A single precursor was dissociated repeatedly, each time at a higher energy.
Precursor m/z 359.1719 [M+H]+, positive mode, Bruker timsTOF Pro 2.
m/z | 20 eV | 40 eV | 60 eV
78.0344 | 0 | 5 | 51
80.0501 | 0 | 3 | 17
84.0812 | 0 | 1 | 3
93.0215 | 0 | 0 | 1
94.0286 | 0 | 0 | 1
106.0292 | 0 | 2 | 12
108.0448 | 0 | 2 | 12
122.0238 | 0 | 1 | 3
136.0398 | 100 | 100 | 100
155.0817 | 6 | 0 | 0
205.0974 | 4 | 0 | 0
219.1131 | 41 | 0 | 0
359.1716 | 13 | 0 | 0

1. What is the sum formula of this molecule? C18H22N4O4
2. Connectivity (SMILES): COc1ncccc1C(=O)N1CCCCC1c1nnc(C2CCCO2)o1
